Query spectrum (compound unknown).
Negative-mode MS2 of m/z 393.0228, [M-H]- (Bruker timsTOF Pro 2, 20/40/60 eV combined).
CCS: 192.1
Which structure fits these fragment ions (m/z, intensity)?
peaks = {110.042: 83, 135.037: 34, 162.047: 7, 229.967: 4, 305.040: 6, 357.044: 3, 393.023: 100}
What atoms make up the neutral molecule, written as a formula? C16H12ClFN4O3S. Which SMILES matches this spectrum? CS(=O)(=O)c1ccc(Cl)c(NC(=O)c2cnn(-c3ccc(F)cc3)n2)c1.
